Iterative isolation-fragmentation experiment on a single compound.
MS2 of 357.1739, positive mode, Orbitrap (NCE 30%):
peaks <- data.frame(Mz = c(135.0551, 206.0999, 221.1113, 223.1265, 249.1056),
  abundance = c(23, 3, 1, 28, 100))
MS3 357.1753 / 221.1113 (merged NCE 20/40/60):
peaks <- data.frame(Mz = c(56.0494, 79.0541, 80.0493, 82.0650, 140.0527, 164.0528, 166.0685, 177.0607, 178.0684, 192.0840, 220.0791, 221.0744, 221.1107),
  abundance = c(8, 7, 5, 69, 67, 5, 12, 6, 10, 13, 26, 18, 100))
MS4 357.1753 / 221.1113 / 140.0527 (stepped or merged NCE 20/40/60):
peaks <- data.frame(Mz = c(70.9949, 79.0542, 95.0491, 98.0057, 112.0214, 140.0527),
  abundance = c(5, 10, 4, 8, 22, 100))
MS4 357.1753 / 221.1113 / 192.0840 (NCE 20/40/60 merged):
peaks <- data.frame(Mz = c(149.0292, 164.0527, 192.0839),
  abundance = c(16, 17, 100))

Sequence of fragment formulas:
C19H25N4OS+, minus C7H8N2O gives C12H17N2S+, minus C5H7N gives C7H10NS+
C19H25N4OS+, minus C7H8N2O gives C12H17N2S+, minus CH3N gives C11H14NS+
{"adduct": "[M+H]+", "formula": "C19H24N4OS", "smiles": "O=C(NCc1ccncc1)N1CCC(c2nc3c(s2)CCCC3)CC1"}
